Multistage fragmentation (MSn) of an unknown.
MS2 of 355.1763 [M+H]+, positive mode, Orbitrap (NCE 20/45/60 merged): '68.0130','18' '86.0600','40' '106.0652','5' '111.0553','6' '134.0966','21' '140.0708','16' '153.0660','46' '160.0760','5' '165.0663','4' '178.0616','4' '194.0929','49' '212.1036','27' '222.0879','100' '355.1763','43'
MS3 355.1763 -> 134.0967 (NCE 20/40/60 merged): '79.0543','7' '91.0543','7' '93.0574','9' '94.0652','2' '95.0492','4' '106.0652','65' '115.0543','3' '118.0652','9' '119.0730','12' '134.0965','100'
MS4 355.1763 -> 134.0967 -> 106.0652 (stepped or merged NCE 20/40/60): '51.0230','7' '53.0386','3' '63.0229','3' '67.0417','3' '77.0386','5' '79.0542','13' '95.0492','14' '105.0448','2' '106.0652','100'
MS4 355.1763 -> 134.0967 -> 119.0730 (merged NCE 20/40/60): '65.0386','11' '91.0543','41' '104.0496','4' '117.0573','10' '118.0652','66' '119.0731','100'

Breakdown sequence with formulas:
C19H23N4O3+ -(C10H11N3O3)-> C9H12N+ -(C2H4)-> C7H8N+
C19H23N4O3+ -(C10H11N3O3)-> C9H12N+ -(CH3)-> C8H9N+
Molecular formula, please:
C19H22N4O3
Give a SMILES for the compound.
CC1Cc2ccccc2N1C(=O)Cc1nc(=O)cc(N2CCOCC2)[nH]1
